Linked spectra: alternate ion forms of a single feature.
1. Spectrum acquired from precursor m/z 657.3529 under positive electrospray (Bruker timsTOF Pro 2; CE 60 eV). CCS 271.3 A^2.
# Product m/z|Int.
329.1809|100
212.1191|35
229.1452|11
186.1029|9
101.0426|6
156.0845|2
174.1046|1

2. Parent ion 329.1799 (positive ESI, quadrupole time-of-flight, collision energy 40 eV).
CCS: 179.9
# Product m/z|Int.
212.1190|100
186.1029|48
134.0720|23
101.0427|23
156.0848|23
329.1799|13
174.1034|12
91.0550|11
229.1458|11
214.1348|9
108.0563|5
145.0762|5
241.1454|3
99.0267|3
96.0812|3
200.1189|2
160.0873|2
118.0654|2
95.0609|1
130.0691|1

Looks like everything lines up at 328.1728 from 657.3529 as [2M+H]+, 328.1726 from 329.1799 as [M+H]+ neutral.
1. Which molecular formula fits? C18H24N4S
2. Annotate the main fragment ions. from the [M+H]+ precursor, 212.1190 C13H14N3+; 186.1029 C11H12N3+; 156.0848 C8H14NS+; 134.0720 C7H8N3+; 101.0427 C5H9S+
3. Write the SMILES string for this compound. c1ccc(Cc2nnc3n2CC(NC2CCSCC2)CC3)cc1
